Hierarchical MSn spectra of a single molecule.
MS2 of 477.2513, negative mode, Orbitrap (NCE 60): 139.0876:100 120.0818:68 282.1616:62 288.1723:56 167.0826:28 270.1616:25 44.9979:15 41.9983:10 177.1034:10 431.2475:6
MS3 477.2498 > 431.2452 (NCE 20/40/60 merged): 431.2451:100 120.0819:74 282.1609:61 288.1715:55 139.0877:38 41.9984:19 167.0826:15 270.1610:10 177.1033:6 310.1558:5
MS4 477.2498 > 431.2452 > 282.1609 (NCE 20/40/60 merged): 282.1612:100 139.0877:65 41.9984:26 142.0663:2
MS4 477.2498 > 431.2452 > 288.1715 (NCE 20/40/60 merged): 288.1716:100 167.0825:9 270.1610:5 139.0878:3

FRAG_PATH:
C27H33N4O4- -(CH2O2)-> C26H31N4O2- -(C9H11NO)-> C17H20N3O-
C27H33N4O4- -(CH2O2)-> C26H31N4O2- -(C10H9N)-> C16H22N3O2-
Ionized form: [M+HCOO]-
Best-fit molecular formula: C26H32N4O2
Resolved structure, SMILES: Cc1cc(C)cc(NC(=O)CN2CCC(C(=O)NCCc3c[nH]c4ccccc34)CC2)c1
